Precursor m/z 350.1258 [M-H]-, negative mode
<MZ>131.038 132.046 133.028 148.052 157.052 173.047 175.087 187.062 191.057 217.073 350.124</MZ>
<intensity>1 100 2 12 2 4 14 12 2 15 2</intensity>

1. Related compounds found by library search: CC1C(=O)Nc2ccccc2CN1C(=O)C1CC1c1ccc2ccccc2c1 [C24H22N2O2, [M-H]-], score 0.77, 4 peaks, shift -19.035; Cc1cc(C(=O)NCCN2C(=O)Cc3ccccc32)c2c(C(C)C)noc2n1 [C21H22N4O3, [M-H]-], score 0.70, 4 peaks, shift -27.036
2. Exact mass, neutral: 351.1331
3. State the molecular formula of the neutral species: C18H17N5O3
4. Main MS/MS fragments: 217.073 C10H9N4O2-; 175.087 C10H11N2O-; 132.046 C8H6NO-
5. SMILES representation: Cn1ncc2c(O)c(C(=O)NCCN3C(=O)Cc4ccccc43)cnc21
6. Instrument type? Bruker timsTOF Pro 2
7. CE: 40 eV
8. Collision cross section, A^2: 192.4
